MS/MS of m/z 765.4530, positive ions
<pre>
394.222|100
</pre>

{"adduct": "[2M+Na]+", "neutral_mass": "371.2321", "formula": "C20H29N5O2", "fragments": "394.222 C20H29N5NaO2+", "instrument": "Bruker timsTOF Pro 2", "collision_energy": "40 eV", "ccs": "275.8"}
